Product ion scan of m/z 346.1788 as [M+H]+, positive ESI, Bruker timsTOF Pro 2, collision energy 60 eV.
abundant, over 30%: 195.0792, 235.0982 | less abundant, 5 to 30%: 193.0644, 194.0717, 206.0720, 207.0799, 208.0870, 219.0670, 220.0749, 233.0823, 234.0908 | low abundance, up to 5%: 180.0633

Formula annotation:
C19H19N7
Top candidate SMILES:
C(#N)c1c(C)cc(NCCc2nncn2CC)n2c1nc1ccccc12
